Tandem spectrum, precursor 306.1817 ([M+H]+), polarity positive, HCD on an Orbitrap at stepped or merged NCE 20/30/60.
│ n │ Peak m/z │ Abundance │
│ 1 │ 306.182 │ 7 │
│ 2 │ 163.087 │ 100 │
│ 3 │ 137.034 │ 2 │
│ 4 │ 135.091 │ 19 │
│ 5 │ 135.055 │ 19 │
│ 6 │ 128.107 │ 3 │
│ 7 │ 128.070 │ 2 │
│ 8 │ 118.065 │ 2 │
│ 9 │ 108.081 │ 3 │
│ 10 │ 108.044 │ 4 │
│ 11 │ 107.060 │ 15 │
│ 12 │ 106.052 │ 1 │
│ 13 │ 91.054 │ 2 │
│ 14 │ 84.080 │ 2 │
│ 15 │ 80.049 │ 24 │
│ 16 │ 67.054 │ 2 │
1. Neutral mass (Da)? 305.1739
2. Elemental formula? C16H23N3O3
3. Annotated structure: O=C(O)CC1CCCCN1C(=O)c1cn(CC)nc1C1CC1
